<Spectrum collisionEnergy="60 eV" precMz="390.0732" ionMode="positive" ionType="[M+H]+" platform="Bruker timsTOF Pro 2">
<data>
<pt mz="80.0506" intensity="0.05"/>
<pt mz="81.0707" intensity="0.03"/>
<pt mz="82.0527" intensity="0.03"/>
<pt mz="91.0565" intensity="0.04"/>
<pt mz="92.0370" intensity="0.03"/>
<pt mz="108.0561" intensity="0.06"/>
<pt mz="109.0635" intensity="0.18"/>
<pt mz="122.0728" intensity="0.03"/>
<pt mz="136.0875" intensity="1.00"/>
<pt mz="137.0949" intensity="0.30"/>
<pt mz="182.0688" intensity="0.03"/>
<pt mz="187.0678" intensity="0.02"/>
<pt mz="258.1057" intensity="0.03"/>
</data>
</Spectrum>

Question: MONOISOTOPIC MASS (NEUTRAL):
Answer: 389.0657
Question: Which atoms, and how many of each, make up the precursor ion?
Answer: C15H15F3N3O4S+
Question: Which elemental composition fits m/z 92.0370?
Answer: C5H4N2+
Question: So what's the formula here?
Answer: C15H14F3N3O4S
Question: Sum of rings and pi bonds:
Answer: 9
Question: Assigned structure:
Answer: O=S(=O)(Nc1cc2n(n1)CCCC2)c1ccc(C(=O)O)c(C(F)(F)F)c1
